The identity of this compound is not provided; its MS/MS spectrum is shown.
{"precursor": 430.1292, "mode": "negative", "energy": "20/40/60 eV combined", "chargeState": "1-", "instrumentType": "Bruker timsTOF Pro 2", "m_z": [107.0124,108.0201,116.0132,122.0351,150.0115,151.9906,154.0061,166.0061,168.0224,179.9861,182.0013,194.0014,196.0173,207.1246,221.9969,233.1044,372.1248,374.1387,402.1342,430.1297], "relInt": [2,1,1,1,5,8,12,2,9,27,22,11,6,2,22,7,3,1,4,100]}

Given [M-H]-, one obtains M = 430.1292 + 1.0073 = 431.1365 Da.
Elemental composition C20H22ClN5O4 (+1.0 ppm, RDBE 12), picked from 196 formulas within 10 ppm.
How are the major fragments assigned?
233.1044 C11H13N4O2-, loss of C9H8ClNO2
221.9969 C10H5ClNO3-, loss of C10H16N4O
196.0173 C9H7ClNO2-, loss of C11H14N4O2
194.0014 C9H5ClNO2-, loss of C11H16N4O2
182.0013 C8H5ClNO2-, loss of C12H16N4O2
179.9861 C8H3ClNO2-, loss of C12H18N4O2
168.0224 C8H7ClNO-, loss of C12H14N4O3
154.0061 C7H5ClNO-, loss of C13H16N4O3
151.9906 C7H3ClNO-, loss of C13H18N4O3
Record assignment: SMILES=O=C(CN1C(=O)COc2ccc(Cl)cc21)Nc1cnn(CC(=O)NC2CCCC2)c1; formula=C20H22ClN5O4
